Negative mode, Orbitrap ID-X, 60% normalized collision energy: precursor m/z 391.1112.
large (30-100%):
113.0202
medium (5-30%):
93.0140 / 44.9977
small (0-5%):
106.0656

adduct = [M+HCOO]-
formula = C18H16F2N2O3
smiles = Cc1ccc(N2CC(CNC(=O)c3c(F)cccc3F)OC2=O)cc1
